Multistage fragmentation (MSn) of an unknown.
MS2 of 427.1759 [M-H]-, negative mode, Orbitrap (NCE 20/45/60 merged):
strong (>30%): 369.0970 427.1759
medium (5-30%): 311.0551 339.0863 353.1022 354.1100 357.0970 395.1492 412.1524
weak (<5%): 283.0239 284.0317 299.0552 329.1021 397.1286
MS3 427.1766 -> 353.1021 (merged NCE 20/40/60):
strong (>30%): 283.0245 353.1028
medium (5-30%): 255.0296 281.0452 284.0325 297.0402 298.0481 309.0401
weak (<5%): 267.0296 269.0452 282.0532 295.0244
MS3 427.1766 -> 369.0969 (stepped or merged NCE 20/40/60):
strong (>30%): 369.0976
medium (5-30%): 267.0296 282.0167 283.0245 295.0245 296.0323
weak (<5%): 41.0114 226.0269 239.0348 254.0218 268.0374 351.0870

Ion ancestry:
C24H27O7- -(C4H10O)-> C20H17O6-
C24H27O7- -(C4H10)-> C20H17O7-
- Based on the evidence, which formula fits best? C24H28O7
- Which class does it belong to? Benzopyrans
- Annotated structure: COc1c(O)cc2oc3cc(O)c(CCC(C)(C)O)c(O)c3c(=O)c2c1CC=C(C)C
- What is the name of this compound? Cratoxylone
- Most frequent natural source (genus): Garcinia
